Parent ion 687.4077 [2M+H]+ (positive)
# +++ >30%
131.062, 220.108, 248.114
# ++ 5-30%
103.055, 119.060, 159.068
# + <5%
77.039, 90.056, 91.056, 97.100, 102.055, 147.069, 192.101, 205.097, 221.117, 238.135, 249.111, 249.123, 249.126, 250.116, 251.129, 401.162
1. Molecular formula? C18H25N5O2
2. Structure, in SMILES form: CC(OC1CCCCCC1)C(=O)NCc1ccc(-c2nnn[nH]2)cc1
3. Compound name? 2-(cycloheptyloxy)-N-{[4-(1H-1,2,3,4-tetrazol-5-yl)phenyl]methyl}propanamide
4. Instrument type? Bruker timsTOF Pro 2
5. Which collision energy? 60 eV
6. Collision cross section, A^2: 268.9
